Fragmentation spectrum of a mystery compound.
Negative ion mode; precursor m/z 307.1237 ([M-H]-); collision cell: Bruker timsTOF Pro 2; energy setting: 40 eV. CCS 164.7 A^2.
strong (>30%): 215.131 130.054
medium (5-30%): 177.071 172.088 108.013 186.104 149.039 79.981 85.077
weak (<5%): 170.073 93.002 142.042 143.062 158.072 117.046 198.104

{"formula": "C14H20N4O2S", "smiles": "CCS(=O)(=O)N1CCN(Cc2nc3ccccc3[nH]2)CC1"}
